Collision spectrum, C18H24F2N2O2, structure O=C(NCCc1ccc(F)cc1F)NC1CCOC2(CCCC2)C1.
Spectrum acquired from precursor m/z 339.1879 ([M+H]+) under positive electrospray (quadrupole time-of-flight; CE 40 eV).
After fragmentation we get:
> 67.0547 [8%] = C5H7+
> 74.0602 [37%] = C3H8NO+
> 77.0388 [7%] = C6H5+
> 79.0544 [28%] = C6H7+
> 91.0549 [5%]
> 93.0702 [47%] = C7H9+
> 95.0861 [46%] = C7H11+
> 121.1018 [26%]
> 139.1123 [7%] = C9H15O+
> 141.0516 [100%] = C8H7F2+
> 158.0778 [14%] = C8H10F2N+
> 201.0836 [33%] = C9H11F2N2O+
